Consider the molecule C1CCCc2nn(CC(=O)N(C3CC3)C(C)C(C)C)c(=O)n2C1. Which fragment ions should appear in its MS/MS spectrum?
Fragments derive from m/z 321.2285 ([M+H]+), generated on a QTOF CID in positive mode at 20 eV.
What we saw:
+++ (>30%) at m/z 166.098 [C8H12N3O+] 251.151 [C12H19N4O2+] 321.229 [C17H29N4O2+].
++ (5-30%) at m/z 194.093 [C9H12N3O2+].
+ (<5%) at m/z 128.144 [C8H18N+].
CCS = 179.8
